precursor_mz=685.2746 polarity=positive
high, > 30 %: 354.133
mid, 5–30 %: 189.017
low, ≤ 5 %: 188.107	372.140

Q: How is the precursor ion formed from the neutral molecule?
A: [2M+Na]+
Q: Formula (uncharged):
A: C18H21NO5
Q: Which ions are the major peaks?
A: 189.017 C8H6NaO4+
Q: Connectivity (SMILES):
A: Cc1coc(CC(=O)O)c1C(=O)N(C)c1ccc(OC(C)C)cc1
Q: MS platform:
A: Bruker timsTOF Pro 2
Q: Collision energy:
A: 20/40/60 eV combined
Q: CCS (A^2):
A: 272.4
